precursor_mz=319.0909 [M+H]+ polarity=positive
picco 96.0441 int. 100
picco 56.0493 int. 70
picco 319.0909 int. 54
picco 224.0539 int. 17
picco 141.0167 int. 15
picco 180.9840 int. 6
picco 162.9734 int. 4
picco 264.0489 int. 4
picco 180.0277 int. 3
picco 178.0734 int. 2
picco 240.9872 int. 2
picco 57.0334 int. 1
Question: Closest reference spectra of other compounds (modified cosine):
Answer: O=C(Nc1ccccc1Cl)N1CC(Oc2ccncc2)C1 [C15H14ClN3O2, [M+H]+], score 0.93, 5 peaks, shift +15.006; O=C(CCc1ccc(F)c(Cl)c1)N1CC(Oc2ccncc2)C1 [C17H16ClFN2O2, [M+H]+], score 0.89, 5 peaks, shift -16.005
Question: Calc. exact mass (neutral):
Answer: 318.0838
Question: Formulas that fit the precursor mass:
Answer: C16H15FN2O2S (-0.6 ppm), C10H15ClN6O4 (-2.2 ppm), C9H15FN8S2 (-2.8 ppm), C11H15F5N2OS (+3.5 ppm), C17H16FO3P (+4.8 ppm); 37 CHNOPSFCl formulas within 5 ppm
Question: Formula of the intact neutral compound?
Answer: C16H15FN2O2S
Question: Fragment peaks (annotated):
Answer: 224.0539 C11H11FNOS+, 96.0441 C5H6NO+, 56.0493 C3H6N+
Question: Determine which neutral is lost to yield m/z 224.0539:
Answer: C5H5NO
Question: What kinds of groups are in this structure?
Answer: amide, thioether, benzene ring, pyridine, aryl fluoride
Question: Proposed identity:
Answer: 2-[(4-fluorophenyl)sulfanyl]-1-[3-(pyridin-4-yloxy)azetidin-1-yl]ethan-1-one
Question: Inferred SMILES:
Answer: O=C(CSc1ccc(F)cc1)N1CC(Oc2ccncc2)C1
Question: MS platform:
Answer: Orbitrap ID-X
Question: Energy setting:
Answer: NCE 20
